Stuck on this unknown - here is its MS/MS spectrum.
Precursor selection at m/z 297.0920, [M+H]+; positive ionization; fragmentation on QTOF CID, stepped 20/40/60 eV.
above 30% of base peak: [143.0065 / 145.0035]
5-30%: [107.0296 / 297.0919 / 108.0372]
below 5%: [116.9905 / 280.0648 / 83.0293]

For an [M+H]+ ion, the uncharged species has mass 297.0920 - 1.0073 = 296.0847 Da.
Of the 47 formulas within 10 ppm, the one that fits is C13H14ClFN4O (+2.4 ppm, RDBE 8).
Annotated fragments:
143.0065 C7H5ClF+, loss of C6H10N4O
108.0372 C7H5F+, loss of C6H10ClN4O
107.0296 C7H4F+, loss of C6H11ClN4O
Likely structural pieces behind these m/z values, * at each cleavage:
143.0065 *Cc1ccc(Cl)cc1F
108.0372 *Cc1ccc(*)cc1F
107.0296 *Cc1ccc(*)cc1F
It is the C13H14ClFN4O compound drawn as c1(C(N)=O)nc(CCC)n(Cc2ccc(Cl)cc2F)n1.
